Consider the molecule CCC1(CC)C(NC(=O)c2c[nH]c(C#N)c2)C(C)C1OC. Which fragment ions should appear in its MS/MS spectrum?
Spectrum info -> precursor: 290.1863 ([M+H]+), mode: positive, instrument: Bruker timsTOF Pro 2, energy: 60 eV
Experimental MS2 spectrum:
mz:64.019 int:2, mz:65.039 int:4, mz:66.047 int:2, mz:67.055 int:12, mz:77.040 int:37, mz:79.055 int:100, mz:81.071 int:90, mz:82.066 int:4,
mz:85.065 int:5, mz:91.030 int:37, mz:91.055 int:7, mz:93.071 int:24, mz:95.086 int:18, mz:96.082 int:11, mz:105.070 int:3, mz:108.094 int:2,
mz:110.097 int:3, mz:111.081 int:2, mz:119.025 int:88
